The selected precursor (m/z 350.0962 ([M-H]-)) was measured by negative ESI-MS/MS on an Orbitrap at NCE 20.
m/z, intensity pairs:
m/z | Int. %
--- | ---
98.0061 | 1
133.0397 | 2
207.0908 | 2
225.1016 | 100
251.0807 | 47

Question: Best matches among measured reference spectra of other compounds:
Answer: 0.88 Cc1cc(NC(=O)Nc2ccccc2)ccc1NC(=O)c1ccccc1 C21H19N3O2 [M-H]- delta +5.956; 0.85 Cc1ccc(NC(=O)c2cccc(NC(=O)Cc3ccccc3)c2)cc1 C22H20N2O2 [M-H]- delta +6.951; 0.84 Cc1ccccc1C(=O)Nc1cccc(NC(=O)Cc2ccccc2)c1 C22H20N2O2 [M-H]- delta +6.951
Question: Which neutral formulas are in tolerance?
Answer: C9H21ClF2N5O3P (-1.1 ppm), C19H17N3O2S (-1.9 ppm), C13H22ClF4NOS (-3.4 ppm), C11H16ClF2N7O2 (+3.6 ppm), C12H22N3O5PS (+4.8 ppm); 47 CHNOPSFCl formulas within 5 ppm
Question: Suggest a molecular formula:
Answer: C19H17N3O2S
Question: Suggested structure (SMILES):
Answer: Cc1ccccc1C(=O)Nc1ccccc1NC(=O)Nc1cccs1
